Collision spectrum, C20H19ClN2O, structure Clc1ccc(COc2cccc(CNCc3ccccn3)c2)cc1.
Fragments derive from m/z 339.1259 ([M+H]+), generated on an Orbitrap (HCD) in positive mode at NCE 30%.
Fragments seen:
107.060 [99] 125.015 [143] 167.085 [45] 168.093 [62] 175.031 [36] 178.078 [23] 195.080 [69] 196.088 [30] 203.062 [96] 231.057 [999] 339.126 [117]
